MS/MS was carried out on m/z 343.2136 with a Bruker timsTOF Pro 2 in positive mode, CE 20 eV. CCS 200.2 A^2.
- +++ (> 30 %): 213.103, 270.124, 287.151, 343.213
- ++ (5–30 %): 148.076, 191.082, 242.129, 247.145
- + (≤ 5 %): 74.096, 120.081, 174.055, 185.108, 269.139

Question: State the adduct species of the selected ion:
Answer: [M+H]+
Question: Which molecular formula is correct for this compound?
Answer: C19H26N4O2
Question: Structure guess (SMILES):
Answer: Cc1cc(C)n(Cc2ccc(C(=O)NCC(=O)NC(C)(C)C)cc2)n1
